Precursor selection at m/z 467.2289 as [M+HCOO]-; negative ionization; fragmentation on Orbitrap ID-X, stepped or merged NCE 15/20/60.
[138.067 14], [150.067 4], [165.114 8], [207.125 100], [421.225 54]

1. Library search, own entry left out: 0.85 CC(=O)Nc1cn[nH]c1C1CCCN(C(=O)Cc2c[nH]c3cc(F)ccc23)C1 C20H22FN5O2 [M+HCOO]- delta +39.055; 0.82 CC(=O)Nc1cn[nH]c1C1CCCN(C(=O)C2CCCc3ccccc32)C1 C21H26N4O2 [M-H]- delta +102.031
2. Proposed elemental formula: C24H30N4O3
3. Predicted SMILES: CC(=O)Nc1cn[nH]c1C1CCCN(C(=O)Cc2coc3cc(C)c(C(C)C)cc23)C1
